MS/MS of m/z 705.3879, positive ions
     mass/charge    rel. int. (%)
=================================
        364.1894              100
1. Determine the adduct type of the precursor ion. [2M+Na]+
2. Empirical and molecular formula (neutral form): C21H27NO3
3. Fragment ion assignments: 364.1894 C21H27NNaO3+
4. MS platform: Bruker timsTOF Pro 2
5. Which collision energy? 40 eV
6. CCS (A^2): 254.2
